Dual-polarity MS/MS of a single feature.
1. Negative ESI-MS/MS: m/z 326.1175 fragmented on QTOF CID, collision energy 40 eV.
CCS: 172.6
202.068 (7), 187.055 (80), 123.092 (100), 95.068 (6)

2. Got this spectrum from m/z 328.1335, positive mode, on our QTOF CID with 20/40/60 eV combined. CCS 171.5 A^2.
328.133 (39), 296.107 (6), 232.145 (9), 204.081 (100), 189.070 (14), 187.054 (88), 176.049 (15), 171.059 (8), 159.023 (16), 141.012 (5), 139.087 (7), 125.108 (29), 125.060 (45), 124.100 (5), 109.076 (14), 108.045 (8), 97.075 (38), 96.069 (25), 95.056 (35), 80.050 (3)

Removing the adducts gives 327.1248 from 326.1175 as [M-H]-, 327.1262 from 328.1335 as [M+H]+.
Question: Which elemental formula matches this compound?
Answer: C14H21N3O4S
Question: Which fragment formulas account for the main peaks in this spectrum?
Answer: from the [M+H]+ precursor, 204.081 C7H14N3O2S+, 187.054 C7H11N2O2S+, 125.108 C7H13N2+, 125.060 C7H9O2+, 97.075 C5H9N2+
Question: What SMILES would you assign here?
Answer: CCn1nc(C)c(S(=O)(=O)NC(COC)c2ccco2)c1C
